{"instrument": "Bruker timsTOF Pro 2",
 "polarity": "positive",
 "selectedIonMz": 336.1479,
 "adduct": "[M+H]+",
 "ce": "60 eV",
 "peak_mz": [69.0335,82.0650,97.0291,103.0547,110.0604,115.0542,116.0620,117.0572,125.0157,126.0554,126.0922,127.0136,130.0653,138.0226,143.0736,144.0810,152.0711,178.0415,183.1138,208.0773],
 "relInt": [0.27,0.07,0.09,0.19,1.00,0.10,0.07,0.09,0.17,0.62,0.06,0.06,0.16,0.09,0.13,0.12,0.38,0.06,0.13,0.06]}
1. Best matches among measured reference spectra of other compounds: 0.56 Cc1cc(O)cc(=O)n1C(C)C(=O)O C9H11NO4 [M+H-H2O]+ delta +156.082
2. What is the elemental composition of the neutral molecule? C17H22ClN3O2
3. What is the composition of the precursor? C17H23ClN3O2+
4. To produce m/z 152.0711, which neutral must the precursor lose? C9H13ClN2
5. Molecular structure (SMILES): CNC(=O)C1(C(=O)N2CCN(C)C(c3ccccc3Cl)C2)CC1
